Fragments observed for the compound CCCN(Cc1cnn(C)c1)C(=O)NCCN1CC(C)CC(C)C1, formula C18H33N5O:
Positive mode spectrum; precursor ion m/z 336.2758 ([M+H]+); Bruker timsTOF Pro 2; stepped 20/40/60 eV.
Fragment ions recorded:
mz = [95.061, 99.056, 127.087, 140.144, 154.134, 183.150, 223.156, 336.276]
rel_int = [100, 8, 2, 7, 5, 100, 24, 48]
assignment = ["C5H7N2+", "C4H7N2O+", "C6H11N2O+", "C9H18N+", "C8H16N3+", "C10H19N2O+", "C11H19N4O+", "C18H34N5O+"]
Collision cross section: 186.4
